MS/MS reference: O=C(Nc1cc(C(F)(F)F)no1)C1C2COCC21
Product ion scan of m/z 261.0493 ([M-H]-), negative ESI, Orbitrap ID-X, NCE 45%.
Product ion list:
41.998;20|65.998;28|72.993;62|78.034;22|108.045;100|136.040;74|151.012;17|166.050;87
